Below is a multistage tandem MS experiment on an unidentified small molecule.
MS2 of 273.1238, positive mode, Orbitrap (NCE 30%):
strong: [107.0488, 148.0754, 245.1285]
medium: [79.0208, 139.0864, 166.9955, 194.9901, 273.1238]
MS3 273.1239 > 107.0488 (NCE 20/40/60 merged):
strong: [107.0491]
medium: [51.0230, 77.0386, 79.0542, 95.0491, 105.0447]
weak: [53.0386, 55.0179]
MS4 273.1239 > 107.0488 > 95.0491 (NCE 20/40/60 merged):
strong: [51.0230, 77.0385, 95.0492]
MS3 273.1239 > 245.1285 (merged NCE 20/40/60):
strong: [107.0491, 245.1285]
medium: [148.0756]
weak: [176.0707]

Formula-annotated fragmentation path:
C15H17N2O3+ -(C8H10N2O2)-> C7H7O+ -(C)-> C6H7O+
C15H17N2O3+ -(CO)-> C14H17N2O2+
What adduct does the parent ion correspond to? [M+H]+. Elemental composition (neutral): C15H16N2O3. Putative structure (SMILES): CN1C(=O)C2CCCN2C(=O)C1=Cc1ccc(O)cc1.
